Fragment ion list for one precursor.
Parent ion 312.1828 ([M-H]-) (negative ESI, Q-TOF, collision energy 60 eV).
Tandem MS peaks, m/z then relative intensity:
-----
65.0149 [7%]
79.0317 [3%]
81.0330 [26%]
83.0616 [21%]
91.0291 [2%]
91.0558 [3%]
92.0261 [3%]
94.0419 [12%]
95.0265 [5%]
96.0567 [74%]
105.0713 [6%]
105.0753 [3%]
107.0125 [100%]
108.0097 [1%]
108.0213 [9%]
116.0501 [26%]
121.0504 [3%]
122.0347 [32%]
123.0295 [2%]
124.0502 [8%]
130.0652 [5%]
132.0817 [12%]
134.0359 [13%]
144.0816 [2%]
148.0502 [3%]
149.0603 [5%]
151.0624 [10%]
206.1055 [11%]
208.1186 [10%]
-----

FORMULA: C17H23N5O
GROUPS: tertiary amine; urea; benzene ring; piperazine; pyrazole
SMILES: Cc1ccccc1CN1CCN(C(=O)Nc2ccnn2C)CC1
